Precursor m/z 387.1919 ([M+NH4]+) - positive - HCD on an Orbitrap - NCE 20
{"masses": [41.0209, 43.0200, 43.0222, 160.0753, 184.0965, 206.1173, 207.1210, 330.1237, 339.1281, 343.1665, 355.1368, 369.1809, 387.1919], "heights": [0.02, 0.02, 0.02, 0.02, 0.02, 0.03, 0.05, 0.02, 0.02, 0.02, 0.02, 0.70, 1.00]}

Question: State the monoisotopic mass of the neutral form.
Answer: 369.1576
Question: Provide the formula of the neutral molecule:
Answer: C21H23NO5
Question: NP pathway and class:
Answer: Alkaloids / Tyrosine alkaloids / Isoquinoline alkaloids
Question: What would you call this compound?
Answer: Fumaritridine
Question: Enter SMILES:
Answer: COc1cc2c(cc1O)C1(OC)Cc3ccc4c(c3C1N(C)CC2)OCO4
Question: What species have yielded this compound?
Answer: Fumaria rostellata
